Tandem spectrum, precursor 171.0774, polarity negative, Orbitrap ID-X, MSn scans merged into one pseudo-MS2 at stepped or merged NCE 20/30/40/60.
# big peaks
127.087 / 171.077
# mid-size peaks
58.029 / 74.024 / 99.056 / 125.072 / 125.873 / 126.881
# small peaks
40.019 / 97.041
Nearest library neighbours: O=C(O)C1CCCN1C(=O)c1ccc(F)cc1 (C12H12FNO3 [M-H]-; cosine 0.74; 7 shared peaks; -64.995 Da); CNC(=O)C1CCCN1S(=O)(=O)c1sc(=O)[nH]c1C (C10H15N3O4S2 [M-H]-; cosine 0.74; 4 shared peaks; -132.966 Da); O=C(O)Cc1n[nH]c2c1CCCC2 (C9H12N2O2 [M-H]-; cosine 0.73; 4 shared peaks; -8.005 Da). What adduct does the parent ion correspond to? [M-H]-. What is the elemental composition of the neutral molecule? C7H12N2O3. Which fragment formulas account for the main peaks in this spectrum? 127.087 C6H11N2O-; 125.072 C6H9N2O-; 99.056 C4H7N2O-; 74.024 C2H4NO2-; 58.029 C2H4NO-. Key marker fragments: 74.024 = glycinate. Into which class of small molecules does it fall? Amino acids, peptides, and analogues. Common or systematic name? H-pro-gly-oh. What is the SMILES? C1CNC(C(=O)NCC(=O)O)C1. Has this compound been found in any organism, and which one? Homo sapiens.
